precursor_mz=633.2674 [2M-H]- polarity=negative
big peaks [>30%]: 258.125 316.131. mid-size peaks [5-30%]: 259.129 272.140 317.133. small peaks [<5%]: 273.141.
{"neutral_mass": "317.1376", "formula": "C16H19N3O4", "groups": "carboxylic acid, amide, benzene ring, pyrazole", "smiles": "CCn1nc(C)c(C(=O)Nc2cccc(OCC(=O)O)c2)c1C", "instrument": "Bruker timsTOF Pro 2", "collision_energy": "40 eV", "ccs": "237.6"}
